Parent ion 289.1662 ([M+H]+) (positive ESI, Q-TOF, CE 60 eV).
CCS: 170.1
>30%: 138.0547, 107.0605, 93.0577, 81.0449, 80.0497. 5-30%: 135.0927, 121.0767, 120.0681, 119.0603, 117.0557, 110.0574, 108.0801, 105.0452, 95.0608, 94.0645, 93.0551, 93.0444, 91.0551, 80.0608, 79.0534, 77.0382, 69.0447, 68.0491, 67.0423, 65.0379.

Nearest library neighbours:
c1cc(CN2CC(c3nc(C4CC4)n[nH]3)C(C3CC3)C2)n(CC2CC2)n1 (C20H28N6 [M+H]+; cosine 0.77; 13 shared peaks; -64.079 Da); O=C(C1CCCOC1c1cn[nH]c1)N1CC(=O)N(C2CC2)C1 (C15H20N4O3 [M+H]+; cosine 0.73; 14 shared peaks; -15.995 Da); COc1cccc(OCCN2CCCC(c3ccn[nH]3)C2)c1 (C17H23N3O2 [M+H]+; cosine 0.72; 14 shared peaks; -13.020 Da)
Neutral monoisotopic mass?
288.1586
What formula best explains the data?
C15H20N4O2
Identify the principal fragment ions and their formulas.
138.0547 C7H8NO2+, 93.0577 C6H7N+, 81.0449 C4H5N2+
Annotated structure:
CC(C)c1cc(C(=O)N2CCCCC2c2cn[nH]c2)no1
